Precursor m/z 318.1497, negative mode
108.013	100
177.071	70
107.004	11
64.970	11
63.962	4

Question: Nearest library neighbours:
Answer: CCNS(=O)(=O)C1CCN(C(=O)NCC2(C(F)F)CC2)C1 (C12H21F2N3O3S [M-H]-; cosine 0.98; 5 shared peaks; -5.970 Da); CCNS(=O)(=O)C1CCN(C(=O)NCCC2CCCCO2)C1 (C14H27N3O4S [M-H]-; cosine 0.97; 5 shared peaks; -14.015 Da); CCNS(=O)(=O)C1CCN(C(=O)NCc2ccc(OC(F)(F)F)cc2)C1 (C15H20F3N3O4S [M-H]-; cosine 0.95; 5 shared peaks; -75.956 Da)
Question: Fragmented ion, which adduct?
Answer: [M-H]-
Question: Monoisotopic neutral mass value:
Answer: 319.1566
Question: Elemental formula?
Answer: C13H25N3O4S
Question: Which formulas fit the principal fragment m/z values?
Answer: 177.071 C6H13N2O2S-, 108.013 C2H6NO2S-, 107.004 C2H5NO2S-, 64.970 HO2S-, 63.962 O2S-
Question: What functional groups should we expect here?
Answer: sulfonamide; urea; pyrrolidine
Question: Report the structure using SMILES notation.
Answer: CCNS(=O)(=O)C1CCN(C(=O)NCCC2CCOC2)C1
Question: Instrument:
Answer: Bruker timsTOF Pro 2
Question: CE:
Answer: 40 eV
Question: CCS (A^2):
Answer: 172.6
